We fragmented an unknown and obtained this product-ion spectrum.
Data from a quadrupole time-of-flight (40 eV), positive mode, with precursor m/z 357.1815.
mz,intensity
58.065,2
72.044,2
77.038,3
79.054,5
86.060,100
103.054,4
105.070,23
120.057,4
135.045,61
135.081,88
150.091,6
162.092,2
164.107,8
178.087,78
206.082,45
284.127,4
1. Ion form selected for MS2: [M+H]+
2. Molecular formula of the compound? C20H24N2O4
3. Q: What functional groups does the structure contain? amide; methoxy; benzene ring
4. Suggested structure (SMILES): COc1ccccc1CCNC(=O)c1ccccc1OCC(=O)N(C)C
